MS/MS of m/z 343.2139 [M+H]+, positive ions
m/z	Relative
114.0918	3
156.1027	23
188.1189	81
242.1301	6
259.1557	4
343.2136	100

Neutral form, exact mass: 342.2056. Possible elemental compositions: C16H27FN4O3 (-0.3 ppm), C19H26N4O2 (+3.1 ppm), C16H30ClF3N2 (+4.9 ppm), C14H26F4N4O (+6.9 ppm), C24H26N2 (-8.7 ppm); 32 CHNOPSFCl formulas within 10 ppm. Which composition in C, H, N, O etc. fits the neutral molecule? C19H26N4O2. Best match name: N-(2-{[3-(3,5-dimethyl-1H-pyrazol-1-yl)phenyl]carbamoyl}ethyl)-2,2-dimethylpropanamide. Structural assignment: Cc1cc(C)n(-c2cccc(NC(=O)CCNC(=O)C(C)(C)C)c2)n1. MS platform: Bruker timsTOF Pro 2. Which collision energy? 20 eV. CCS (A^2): 181.7.
